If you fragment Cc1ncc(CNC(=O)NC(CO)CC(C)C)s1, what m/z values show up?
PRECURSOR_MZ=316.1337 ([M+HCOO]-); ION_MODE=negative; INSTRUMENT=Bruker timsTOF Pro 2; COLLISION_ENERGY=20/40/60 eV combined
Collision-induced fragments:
- mass_to_charge:98.0070 I:3
- mass_to_charge:111.9870 I:3
- mass_to_charge:127.0338 I:16
- mass_to_charge:142.0871 I:23
- mass_to_charge:171.1138 I:2
- mass_to_charge:270.1274 I:100
